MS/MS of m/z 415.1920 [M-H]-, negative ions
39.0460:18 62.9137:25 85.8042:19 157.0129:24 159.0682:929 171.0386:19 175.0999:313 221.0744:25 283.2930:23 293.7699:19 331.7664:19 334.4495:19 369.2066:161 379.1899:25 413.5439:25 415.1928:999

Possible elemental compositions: C20H28N6O2S (-0.4 ppm), C15H32N2O11 (-3.2 ppm), C15H26F2N10S (-9.1 ppm); 120 CHNOPSFCl formulas within 10 ppm. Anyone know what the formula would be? C20H28N6O2S. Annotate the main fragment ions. 175.0999 C9H11N4-, 159.0682 C8H7N4-. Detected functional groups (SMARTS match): sulfonamide; benzene ring. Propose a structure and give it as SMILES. CC(C)CNS(=O)(=O)c1ccc(CNc2ccc3nnc(C(C)(C)C)n3n2)cc1. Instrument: Bruker timsTOF Pro 2. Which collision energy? 20/40/60 eV combined. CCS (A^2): 215.6.
